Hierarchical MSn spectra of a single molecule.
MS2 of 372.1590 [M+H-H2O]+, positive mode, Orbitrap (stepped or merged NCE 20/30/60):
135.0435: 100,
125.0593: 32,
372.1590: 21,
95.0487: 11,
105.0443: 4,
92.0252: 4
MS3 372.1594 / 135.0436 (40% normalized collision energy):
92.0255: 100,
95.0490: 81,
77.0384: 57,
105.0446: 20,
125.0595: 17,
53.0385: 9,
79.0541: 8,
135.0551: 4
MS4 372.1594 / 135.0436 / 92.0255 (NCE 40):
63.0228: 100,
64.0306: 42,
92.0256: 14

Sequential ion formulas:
C24H22NO3+, minus C16H15NO gives C8H7O2+, minus C2H3O gives C6H4O+
Write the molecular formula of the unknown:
C24H23NO4
Proposed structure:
CCC(Oc1cccc(NC(=O)c2cccc(OC)c2)c1)C(=O)c1ccccc1
